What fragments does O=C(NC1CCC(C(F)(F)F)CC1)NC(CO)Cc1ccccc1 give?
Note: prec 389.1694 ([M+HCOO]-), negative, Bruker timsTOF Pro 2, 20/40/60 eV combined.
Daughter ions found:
[169.0778,4]
[189.0850,26]
[209.0907,86]
[343.1636,100]
[389.1682,50]
Collision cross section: 192.9
